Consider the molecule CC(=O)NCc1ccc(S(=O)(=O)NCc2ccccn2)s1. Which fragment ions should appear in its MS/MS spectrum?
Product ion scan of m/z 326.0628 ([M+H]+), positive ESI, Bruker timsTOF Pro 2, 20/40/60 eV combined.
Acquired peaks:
strong (>30%): 92.050 [C6H6N+] 171.023 [C6H7N2O2S+]
medium (5-30%): 78.034 [C5H4N+] 112.022 [C5H6NS+] 128.017 203.064 326.063 [C13H16N3O3S2+]
weak (<5%): 65.039 107.061 [C6H7N2+] 169.076 170.085 173.018 255.026 [C10H11N2O2S2+]
